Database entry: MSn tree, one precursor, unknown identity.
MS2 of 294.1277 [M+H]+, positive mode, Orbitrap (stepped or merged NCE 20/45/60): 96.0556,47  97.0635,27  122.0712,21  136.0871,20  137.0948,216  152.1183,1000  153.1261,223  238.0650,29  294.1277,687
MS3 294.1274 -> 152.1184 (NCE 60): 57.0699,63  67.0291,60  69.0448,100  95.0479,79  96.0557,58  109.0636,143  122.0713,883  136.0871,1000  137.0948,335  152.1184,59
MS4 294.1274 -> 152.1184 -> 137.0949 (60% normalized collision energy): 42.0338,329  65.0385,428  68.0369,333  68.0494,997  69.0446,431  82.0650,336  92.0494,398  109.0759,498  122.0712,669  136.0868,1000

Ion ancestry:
C14H20N3O2S+ -(C6H6O2S)-> C8H14N3+ -(CH3)-> C7H11N3+
FORMULA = C14H19N3O2S
SMILES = Cn1nc(C(C)(C)C)cc1NS(=O)(=O)c1ccccc1
